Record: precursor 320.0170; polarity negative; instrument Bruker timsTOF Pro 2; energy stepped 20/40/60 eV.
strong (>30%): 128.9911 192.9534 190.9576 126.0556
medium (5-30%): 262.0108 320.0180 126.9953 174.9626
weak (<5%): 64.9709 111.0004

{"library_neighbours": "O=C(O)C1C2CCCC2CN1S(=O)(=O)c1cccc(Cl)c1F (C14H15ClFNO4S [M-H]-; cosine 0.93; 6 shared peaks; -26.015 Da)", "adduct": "[M-H]-", "neutral_mass": "321.0238", "candidate_formulas": "C12H13ClFNO4S (+1.5 ppm), C11H13FNO5PS (+2.1 ppm), C13H8FN3O4S (+7.2 ppm), C9H7N9OS2 (+8.7 ppm), C11H10F2NO6P (+9.0 ppm); 86 CHNOPSFCl formulas within 10 ppm", "formula": "C12H13ClFNO4S", "smiles": "O=C(O)CN(CC1CC1)S(=O)(=O)c1cccc(Cl)c1F"}
